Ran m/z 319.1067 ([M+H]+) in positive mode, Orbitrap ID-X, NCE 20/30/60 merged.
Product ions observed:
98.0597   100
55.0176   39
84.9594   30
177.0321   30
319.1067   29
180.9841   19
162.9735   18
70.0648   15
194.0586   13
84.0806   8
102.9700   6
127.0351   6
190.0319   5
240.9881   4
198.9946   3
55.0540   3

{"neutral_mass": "318.0991", "formula": "C14H14F4N2O2", "smiles": "O=C1CCCC(C(=O)NCc2ccc(F)cc2C(F)(F)F)N1"}
